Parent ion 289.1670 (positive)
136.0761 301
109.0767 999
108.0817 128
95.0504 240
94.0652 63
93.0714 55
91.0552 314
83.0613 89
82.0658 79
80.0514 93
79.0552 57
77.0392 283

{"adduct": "[M+H]+", "neutral_mass": "288.1586", "formula": "C15H20N4O2", "smiles": "n1c(CCNC(=O)N2CCCc3occc3C2)ccn1C", "instrument": "Bruker timsTOF Pro 2", "collision_energy": "60 eV"}
